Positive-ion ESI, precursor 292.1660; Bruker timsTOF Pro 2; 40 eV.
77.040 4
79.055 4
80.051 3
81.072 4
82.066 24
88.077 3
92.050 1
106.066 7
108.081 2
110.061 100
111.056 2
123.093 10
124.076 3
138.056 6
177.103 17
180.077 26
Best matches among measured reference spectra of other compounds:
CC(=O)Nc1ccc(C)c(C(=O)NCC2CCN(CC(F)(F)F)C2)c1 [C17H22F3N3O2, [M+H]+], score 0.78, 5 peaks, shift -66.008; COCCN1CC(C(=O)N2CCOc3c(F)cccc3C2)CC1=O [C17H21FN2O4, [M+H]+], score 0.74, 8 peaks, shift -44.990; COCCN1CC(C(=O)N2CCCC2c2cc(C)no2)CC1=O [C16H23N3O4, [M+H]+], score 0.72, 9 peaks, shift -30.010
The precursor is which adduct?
[M+H]+
Elemental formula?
C15H21N3O3
Annotate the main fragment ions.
180.077 C8H10N3O2+, 110.061 C6H8NO+, 82.066 C5H8N+
Compound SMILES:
n1c(C2(C)CC(=C)C2)noc1C1CC(=O)N(CCOC)C1
Compound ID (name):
1-(2-methoxyethyl)-4-[3-(1-methyl-3-methylidenecyclobutyl)-1,2,4-oxadiazol-5-yl]pyrrolidin-2-one
